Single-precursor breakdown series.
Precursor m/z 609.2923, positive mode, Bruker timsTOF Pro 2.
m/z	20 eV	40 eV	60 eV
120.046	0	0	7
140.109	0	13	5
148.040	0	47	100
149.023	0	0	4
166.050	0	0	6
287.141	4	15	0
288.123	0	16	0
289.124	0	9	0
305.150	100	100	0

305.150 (C16H21N2O4+) is most intense at low collision energy but is overtaken by 148.040 (C8H6NO2+) at high collision energy.
Adduct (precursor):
[2M+H]+
Write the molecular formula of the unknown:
C16H20N2O4
What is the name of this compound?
3-[1-(3-carbamoylbenzoyl)piperidin-2-yl]propanoic acid
Structure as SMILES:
NC(=O)c1cccc(C(=O)N2CCCCC2CCC(=O)O)c1
